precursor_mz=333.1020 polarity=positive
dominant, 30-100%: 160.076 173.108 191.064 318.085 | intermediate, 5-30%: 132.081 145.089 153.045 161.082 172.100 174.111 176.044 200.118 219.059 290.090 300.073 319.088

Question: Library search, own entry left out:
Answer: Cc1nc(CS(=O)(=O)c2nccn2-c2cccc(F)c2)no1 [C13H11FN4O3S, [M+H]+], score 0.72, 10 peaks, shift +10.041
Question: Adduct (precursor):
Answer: [M+H]+
Question: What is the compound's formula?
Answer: C15H16N4O3S
Question: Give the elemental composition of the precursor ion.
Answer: C15H17N4O3S+
Question: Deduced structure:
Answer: c1(-n2ccnc2S(=O)(=O)Cc2noc(C)n2)ccc(C)c(C)c1
Question: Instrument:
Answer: Bruker timsTOF Pro 2
Question: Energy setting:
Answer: 40 eV
Question: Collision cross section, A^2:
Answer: 173.0
